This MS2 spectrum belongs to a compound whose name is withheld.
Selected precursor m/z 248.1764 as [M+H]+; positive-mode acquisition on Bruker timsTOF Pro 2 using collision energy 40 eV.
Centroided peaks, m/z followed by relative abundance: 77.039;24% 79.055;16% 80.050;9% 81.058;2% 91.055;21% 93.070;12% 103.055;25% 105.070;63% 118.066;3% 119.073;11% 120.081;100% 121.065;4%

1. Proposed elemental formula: C14H21N3O
2. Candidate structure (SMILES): N1(Cc2cccc(CN)c2)CCCC(C(N)=O)C1
